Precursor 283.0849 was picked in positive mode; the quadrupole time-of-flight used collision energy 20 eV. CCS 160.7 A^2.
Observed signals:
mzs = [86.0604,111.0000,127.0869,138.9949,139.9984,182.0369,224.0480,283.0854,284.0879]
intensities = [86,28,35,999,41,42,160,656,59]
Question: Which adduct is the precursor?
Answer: [M+H]+
Question: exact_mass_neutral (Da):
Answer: 282.0771
Question: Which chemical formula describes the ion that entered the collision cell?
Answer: C13H16ClN2O3+
Question: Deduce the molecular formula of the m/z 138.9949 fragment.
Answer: C7H4ClO+
Question: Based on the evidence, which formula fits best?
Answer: C13H15ClN2O3
Question: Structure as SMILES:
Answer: c1ccc(Cl)cc1C(=O)N1CCOC(C(=O)NC)C1
